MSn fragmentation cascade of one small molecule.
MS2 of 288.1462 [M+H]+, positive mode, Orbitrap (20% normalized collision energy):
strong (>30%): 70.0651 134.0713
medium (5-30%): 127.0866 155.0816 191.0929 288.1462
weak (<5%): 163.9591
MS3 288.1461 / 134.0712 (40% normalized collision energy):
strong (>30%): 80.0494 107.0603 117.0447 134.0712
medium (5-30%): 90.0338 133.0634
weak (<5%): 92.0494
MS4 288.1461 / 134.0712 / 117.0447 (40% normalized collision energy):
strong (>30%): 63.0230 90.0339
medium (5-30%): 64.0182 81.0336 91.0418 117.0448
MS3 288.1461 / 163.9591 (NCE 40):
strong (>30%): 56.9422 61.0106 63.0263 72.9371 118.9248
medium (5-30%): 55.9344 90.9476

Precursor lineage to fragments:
C14H18N5O2+, minus C7H10N2O2 gives C7H8N3+, minus H3N gives C7H5N2+
1. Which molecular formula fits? C14H17N5O2
2. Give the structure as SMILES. O=C(CNC(=O)C1CCCN1)Nc1ccc2cn[nH]c2c1
